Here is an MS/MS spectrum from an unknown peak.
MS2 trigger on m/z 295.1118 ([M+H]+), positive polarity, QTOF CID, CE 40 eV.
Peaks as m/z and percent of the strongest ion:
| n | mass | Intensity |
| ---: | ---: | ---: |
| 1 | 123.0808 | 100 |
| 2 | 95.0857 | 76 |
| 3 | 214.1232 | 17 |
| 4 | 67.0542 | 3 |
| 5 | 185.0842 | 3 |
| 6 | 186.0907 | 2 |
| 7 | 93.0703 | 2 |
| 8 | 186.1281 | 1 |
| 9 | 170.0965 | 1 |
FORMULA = C14H18N2O3S
SMILES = NS(=O)(=O)c1cccc(NC(=O)C23CCC(CC2)C3)c1
